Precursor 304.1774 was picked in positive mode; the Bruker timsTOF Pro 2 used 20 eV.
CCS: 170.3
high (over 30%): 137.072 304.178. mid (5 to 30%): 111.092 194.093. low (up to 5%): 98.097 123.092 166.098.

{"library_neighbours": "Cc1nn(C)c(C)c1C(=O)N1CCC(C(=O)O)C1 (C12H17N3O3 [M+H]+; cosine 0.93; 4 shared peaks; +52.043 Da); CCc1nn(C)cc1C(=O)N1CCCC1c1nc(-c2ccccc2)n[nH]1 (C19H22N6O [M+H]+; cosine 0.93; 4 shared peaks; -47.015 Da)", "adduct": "[M+H]+", "candidate_formulas": "C10H24F3N5S (-1.1 ppm), C15H21N5O2 (+2.0 ppm), C14H26ClN3O2 (-4.1 ppm); 14 CHNOPSFCl formulas within 10 ppm", "formula": "C15H21N5O2", "precursor_ion": "C15H22N5O2+", "name": "2-(1,2,4-oxadiazol-3-yl)-1-(1,3,5-trimethyl-1H-pyrazole-4-carbonyl)azepane", "smiles": "Cc1nn(C)c(C)c1C(=O)N1CCCCCC1c1ncon1"}
